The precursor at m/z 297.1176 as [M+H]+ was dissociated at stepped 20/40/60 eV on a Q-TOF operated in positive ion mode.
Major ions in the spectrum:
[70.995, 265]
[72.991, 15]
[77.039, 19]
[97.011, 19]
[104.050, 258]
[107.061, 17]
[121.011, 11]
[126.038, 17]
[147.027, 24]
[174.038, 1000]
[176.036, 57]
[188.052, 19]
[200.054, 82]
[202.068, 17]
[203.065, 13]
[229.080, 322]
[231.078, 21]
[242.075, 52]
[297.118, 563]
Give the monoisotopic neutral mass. 296.1096. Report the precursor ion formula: C16H17N4S+. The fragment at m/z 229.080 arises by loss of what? C3H4N2. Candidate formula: C16H16N4S. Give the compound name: 2-phenyl-4-{[3-(1H-pyrazol-1-yl)azetidin-1-yl]methyl}-1,3-thiazole. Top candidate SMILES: c1ccc(-c2nc(CN3CC(n4cccn4)C3)cs2)cc1.
